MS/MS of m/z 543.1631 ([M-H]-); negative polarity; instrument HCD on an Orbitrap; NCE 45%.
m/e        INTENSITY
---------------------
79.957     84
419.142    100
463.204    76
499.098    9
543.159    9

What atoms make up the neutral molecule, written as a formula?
C27H33N2O6S2+
Annotated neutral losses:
O3S (sulfur trioxide) to 463.204
Compound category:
Diphenylmethanes
Q: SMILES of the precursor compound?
CCN(CC)c1ccc(C(=C2C=CC(=[N+](CC)CC)C=C2)c2cc(S(=O)(=O)O)ccc2S(=O)(=O)O)cc1
